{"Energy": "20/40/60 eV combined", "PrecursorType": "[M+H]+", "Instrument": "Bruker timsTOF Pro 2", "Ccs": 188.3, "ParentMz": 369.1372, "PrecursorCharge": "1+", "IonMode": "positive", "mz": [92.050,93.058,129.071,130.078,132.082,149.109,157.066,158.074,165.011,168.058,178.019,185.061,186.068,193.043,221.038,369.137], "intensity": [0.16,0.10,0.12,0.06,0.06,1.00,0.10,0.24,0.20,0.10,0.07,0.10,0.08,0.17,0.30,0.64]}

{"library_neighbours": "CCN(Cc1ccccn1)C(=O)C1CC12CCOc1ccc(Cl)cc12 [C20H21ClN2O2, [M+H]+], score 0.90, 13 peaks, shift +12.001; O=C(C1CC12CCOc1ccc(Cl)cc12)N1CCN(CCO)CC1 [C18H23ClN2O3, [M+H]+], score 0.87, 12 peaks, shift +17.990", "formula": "C21H21ClN2O2", "fragments": "193.043 C11H10ClO+; 185.061 C12H9O2+; 178.019 C10H7ClO+; 165.011 C9H6ClO+; 157.066 C11H9O+; 129.071 C10H9+; 93.058 C6H7N+; 92.050 C6H6N+", "groups": "amide, benzene ring, pyridine, aryl chloride", "smiles": "C(c1ccccn1)N(C(=O)C1CC12CCOc1ccc(Cl)cc12)C1CC1"}
